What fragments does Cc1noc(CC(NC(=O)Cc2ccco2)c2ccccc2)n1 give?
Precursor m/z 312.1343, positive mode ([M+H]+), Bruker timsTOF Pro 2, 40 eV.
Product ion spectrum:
peak_mz            RelativeIntensity  label
131.049            1000               C9H7O+
106.066            719                C7H8N+
103.055            490                C8H7+
187.087            398                C11H11N2O+
130.066            112                C9H8N+
119.050            106                C8H7O+
81.034             98                 C5H5O+
79.055             75                 C6H7+
118.065            69                 C8H8N+
146.061            67                 C9H8NO+
91.055             66                 C7H7+
128.050            61                 C9H6N+
77.039             45                 C6H5+
83.050             38                 C5H7O+
109.029            30                 C6H5O2+
83.025             29                 C3H3N2O+
CCS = 171.1
